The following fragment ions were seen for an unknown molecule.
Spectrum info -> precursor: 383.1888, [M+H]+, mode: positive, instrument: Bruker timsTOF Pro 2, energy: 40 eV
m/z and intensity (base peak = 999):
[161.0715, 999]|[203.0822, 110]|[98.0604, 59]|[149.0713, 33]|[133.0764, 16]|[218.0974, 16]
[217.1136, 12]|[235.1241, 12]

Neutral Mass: 382.1805
Fragments: 203.0822 C11H11N2O2+; 149.0713 C8H9N2O+; 98.0604 C5H8NO+
Formula: C21H23FN4O2
Groups: amide; secondary amine; benzene ring; piperazine; imidazole; aryl fluoride
Smiles: Cn1c(=O)n(CCC(=O)N2CCNCC2c2cccc(F)c2)c2ccccc21
Name: 1-{3-[2-(3-fluorophenyl)piperazin-1-yl]-3-oxopropyl}-3-methyl-2,3-dihydro-1H-1,3-benzodiazol-2-one
